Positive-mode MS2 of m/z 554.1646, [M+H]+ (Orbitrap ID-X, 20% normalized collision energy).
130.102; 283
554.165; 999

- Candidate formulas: C31H30Cl2FNO3 (-2.4 ppm), C19H29F2N7O6S2 (-2.8 ppm), C26H25F5N3O3P (+3.5 ppm), C17H29ClF5N9S2 (-4.1 ppm), C15H33Cl2N9O7S (-5.0 ppm); 281 CHNOPSFCl formulas within 5 ppm
- Candidate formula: C31H30Cl2FNO3
- Deduce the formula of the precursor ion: C31H31Cl2FNO3+
- What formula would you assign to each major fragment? 130.102 C7H13FN+
- Class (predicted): Linear diarylheptanoids
- Substructure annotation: carboxylic acid; tertiary amine; benzene ring; pyrrolidine; aryl chloride
- Structure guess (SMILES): C1(c2ccc(Cl)cc2Cl)=C(c2ccc(OC3CCN(CCCF)C3)cc2)c2ccc(C(=O)O)cc2CCC1
- Proposed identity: Amcenestrant
